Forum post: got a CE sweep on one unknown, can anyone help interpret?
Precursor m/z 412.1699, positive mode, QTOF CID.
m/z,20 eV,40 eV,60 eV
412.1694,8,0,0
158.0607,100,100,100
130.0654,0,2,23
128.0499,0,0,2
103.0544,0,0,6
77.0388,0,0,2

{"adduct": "[M+H]+", "fragments": "158.0607 C10H8NO+; 130.0654 C9H8N+", "formula": "C22H25N3O3S", "smiles": "Cc1ccc(S(=O)(=O)N2CCCN(C(=O)c3cn(C)c4ccccc34)CC2)cc1", "name": "1-methyl-3-[4-(4-methylbenzenesulfonyl)-1,4-diazepane-1-carbonyl]-1H-indole"}
